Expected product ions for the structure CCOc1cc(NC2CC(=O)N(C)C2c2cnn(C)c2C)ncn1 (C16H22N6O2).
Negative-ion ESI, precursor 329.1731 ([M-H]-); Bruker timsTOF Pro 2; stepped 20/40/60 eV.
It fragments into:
peak	m/z	rel. int.	assignment
1	108.0209	3	C4H2N3O-
2	109.0277	47
3	110.0355	44	C4H4N3O-
4	138.0675	97	C6H8N3O-
5	329.1733	100	C16H21N6O2-
